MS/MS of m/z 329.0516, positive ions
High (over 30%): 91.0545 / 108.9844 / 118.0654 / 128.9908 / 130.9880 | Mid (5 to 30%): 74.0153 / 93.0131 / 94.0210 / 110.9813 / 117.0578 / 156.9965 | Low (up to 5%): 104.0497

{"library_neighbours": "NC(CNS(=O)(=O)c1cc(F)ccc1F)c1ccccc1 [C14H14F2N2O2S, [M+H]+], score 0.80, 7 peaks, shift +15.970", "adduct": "[M+H]+", "neutral_mass": "328.0449", "candidate_formulas": "C14H14ClFN2O2S (-1.6 ppm), C18H11F2O2P (-6.6 ppm), C7H16F3N2O5PS (-8.0 ppm); 105 CHNOPSFCl formulas within 10 ppm", "formula": "C14H14ClFN2O2S", "precursor_ion": "C14H15ClFN2O2S+", "groups": "primary amine, sulfonamide, benzene ring, aryl fluoride, aryl chloride", "smiles": "NC(CNS(=O)(=O)c1cc(F)ccc1Cl)c1ccccc1", "instrument": "Bruker timsTOF Pro 2", "collision_energy": "60 eV", "ccs": "173.2"}
